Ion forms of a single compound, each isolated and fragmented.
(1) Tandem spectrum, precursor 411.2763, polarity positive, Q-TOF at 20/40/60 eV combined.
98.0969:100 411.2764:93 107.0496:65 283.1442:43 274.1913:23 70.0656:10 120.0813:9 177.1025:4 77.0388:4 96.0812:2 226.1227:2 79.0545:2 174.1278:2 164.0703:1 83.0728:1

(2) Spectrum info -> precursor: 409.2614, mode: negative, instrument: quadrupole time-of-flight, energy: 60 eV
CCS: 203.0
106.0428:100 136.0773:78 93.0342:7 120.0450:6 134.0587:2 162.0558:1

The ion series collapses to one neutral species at 410.2690 from 411.2763 as [M+H]+; 410.2687 from 409.2614 as [M-H]-.
1. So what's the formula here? C24H34N4O2
2. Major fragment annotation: from the [M-H]- precursor, 136.0773 C8H10NO-, 120.0450 C7H6NO-, 93.0342 C6H5O-
3. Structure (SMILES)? N(C)(CC(NC(=O)N(C)Cc1cccc(O)c1)c1ccccc1)C1CCN(C)CC1
